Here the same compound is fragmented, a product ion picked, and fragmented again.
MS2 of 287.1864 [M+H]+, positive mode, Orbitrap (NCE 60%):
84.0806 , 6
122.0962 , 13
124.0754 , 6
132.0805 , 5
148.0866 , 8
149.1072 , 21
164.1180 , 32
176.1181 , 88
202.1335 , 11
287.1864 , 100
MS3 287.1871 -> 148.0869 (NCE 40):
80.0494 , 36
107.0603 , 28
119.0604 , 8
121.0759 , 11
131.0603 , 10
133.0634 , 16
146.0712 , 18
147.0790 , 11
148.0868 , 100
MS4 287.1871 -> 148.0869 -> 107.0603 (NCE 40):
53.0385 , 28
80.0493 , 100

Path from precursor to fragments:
C16H23N4O+ -(C8H13NO)-> C8H10N3+ -(C2H3N)-> C6H7N2+
1. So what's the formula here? C16H22N4O
2. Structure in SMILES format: O=C1CC2(CCN(c3ncnc4c3CCCCC4)C2)CN1
